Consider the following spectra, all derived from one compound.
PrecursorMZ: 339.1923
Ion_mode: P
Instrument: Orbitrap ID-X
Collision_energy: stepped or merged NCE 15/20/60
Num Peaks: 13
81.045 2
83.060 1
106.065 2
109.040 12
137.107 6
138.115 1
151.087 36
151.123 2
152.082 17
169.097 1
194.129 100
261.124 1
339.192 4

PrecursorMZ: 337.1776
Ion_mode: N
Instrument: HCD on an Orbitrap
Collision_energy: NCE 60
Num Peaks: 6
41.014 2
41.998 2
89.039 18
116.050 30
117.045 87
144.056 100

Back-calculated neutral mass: 338.1850 from 339.1923 as [M+H]+, 338.1849 from 337.1776 as [M-H]-.
Identify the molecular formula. C18H22N6O
Note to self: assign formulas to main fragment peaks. from the [M+H]+ precursor, 194.129 C10H16N3O+; 152.082 C7H10N3O+; 151.087 C8H11N2O+; 109.040 C5H5N2O+
What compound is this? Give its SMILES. CC(C)c1cc(C(=O)NCCn2cc(-c3ccccc3)nn2)n(C)n1
